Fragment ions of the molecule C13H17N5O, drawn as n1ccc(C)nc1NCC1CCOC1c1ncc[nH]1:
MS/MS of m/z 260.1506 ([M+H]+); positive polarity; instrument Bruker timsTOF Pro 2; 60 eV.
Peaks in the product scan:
strong (>30%): 82.053 93.045 106.053 107.061 108.068 122.072
medium (5-30%): 66.034 78.034 80.050 81.045 81.057 95.061 109.076 119.061 121.077
weak (<5%): 139.087
